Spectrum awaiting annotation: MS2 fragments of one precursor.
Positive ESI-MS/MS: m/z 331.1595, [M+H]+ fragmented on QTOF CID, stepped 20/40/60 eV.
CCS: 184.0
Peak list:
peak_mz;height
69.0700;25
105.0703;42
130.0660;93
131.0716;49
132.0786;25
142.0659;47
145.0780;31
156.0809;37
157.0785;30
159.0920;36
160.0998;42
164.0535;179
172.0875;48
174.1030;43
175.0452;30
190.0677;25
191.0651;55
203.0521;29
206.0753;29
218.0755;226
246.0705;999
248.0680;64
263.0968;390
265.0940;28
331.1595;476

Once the [M+H]+ adduct is accounted for, M = 331.1595 - 1.0073 = 330.1522 Da.
formula_candidates=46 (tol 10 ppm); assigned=C17H22N4OS; error=+2.4 ppm; rdbe=9
Assign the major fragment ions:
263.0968 C12H15N4OS+, loss of C5H8
246.0705 C12H12N3OS+, loss of C5H11N
218.0755 C11H12N3S+, loss of C6H11NO
174.1030 C10H12N3+, loss of C7H11NOS
172.0875 C10H10N3+, loss of C7H13NOS
105.0703 C8H9+, loss of C9H14N4OS
Likely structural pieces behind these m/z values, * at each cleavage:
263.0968 *NC(=O)CSc1nncn1-c1cc(C)ccc1C
246.0705 *C(=O)CSc1nncn1-c1cc(C)ccc1C
218.0755 *CSc1nncn1-c1cc(C)ccc1C
174.1030 *c1nncn1-c1cc(C)ccc1C
The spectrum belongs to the C17H22N4OS compound c1(C)ccc(C)c(-n2cnnc2SCC(=O)NC(C)C2CC2)c1.
